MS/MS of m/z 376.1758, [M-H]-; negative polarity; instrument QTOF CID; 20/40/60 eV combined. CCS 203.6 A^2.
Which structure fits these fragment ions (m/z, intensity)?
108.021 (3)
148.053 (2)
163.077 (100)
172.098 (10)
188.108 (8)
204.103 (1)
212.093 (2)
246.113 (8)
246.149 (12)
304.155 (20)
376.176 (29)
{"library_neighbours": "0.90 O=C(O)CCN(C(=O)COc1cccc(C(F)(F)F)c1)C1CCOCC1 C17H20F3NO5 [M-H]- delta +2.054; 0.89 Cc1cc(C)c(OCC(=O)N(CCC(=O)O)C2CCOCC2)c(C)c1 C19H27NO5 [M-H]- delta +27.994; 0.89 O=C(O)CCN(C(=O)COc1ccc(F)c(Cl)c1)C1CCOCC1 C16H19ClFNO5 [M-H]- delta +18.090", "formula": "C20H27NO6", "fragments": "304.155 C17H22NO4-, 246.149 C15H20NO2-, 163.077 C10H11O2-", "rdbe": "8", "smiles": "CC1(C)Cc2cccc(OCC(=O)N(CCC(=O)O)C3CCOCC3)c2O1"}
